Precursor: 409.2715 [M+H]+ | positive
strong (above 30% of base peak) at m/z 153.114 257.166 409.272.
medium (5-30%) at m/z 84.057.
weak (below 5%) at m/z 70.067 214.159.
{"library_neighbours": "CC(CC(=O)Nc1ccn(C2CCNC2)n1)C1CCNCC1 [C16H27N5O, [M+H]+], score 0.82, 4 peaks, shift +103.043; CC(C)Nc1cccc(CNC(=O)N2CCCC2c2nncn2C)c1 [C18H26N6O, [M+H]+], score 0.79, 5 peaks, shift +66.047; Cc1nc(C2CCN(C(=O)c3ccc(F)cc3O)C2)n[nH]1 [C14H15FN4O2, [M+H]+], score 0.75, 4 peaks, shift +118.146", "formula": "C23H32N6O", "fragments": "257.166 C16H21N2O+; 153.114 C7H13N4+; 84.057 C3H6N3+; 70.067 C4H8N+", "smiles": "Cn1cnnc1C1CCCN1C(=O)NC1CCC2CN(Cc3ccccc3)CC2C1", "instrument": "Bruker timsTOF Pro 2", "collision_energy": "20 eV", "ccs": "192.8"}
